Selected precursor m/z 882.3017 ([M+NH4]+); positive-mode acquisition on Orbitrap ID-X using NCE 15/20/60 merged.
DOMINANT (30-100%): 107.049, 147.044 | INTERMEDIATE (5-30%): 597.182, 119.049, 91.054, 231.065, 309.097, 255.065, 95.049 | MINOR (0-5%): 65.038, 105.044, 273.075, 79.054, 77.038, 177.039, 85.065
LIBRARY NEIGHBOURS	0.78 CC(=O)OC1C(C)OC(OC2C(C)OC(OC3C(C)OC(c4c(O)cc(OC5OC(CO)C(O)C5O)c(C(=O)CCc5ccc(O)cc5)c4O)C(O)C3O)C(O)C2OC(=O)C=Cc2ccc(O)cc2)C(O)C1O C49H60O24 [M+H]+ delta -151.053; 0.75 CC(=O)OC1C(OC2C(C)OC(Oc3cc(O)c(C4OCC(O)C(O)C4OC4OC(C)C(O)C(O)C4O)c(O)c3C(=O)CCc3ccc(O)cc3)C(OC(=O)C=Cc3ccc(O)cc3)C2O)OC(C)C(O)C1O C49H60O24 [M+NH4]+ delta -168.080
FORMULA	C40H48O21
FRAGMENTS	597.182 C27H33O15+, 231.065 C13H11O4+, 147.044 C9H7O2+, 119.049 C8H7O+, 107.049 C7H7O+, 95.049 C6H7O+, 91.054 C7H7+, 65.038 C5H5+
SMILES	C1(=O)CC(C(=O)O)OC(=O)CC(CC(C)C)(C(=O)OCc2ccc(OC3OC(CO)C(O)C(O)C3O)cc2)OC2OC(CO1)C(O)C(O)C2OC(=O)C=Cc1ccc(O)cc1
